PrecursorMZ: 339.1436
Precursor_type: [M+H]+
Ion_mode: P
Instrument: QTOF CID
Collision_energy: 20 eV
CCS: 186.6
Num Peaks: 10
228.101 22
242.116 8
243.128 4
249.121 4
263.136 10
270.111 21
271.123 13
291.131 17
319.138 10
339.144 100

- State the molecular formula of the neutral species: C16H17F3N4O
- Write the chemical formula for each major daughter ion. 319.138 C16H17F2N4O+, 270.111 C14H15F3NO+, 228.101 C12H13F3N+
- Anyone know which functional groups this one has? amide, benzene ring, piperidine, trifluoromethyl
- Give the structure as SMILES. O=C(Cn1ccnn1)N1CCC(c2ccc(C(F)(F)F)cc2)CC1
